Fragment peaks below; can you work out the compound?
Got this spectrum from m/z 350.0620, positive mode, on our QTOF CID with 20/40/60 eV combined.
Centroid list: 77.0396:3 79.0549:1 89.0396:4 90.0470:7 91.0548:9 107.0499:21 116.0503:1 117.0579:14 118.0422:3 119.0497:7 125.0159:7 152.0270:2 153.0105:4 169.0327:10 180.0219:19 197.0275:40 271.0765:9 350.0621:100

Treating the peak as [M+H]+ leaves a neutral of 350.0620 - 1.0073 = 349.0547 Da.
Accurate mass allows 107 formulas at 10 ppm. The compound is C17H16ClNO3S (+2.2 ppm, 10 rings plus double bonds).
Product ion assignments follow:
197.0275 C9H9O3S+, loss of C8H8ClN
180.0219 C9H7ClNO+, loss of C8H10O2S
169.0327 C8H9O2S+, loss of C9H8ClNO
125.0159 C7H6Cl+, loss of C10H11NO3S; chlorobenzyl
119.0497 C8H7O+, loss of C9H10ClNO2S
117.0579 C8H7N+, loss of C9H10ClO3S
91.0548 C7H7+, loss of C10H10ClNO3S; benzyl/tropylium
Fragmentation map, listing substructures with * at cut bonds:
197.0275 *C(=O)c1cc(S(C)(=O)=O)ccc1C
180.0219 *C(=O)N1Cc2cccc(Cl)c2C1
169.0327 *c1cc(S(C)(=O)=O)ccc1C
119.0497 *C(=O)c1cc(*)ccc1C
The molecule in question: 4-chloro-2-(5-methanesulfonyl-2-methylbenzoyl)-2,3-dihydro-1H-isoindole (C17H16ClNO3S), SMILES c1cc(C)c(C(=O)N2Cc3cccc(Cl)c3C2)cc1S(C)(=O)=O.
